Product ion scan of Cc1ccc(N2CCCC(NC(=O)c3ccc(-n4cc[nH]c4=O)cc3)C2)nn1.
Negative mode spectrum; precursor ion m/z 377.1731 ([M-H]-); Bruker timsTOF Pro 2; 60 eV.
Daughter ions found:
104.050 | 0.42; 108.056 | 1.00;
116.050 | 0.24; 120.045 | 0.28;
120.057 | 0.13; 146.061 | 0.18;
157.040 | 0.12; 201.105 | 0.13
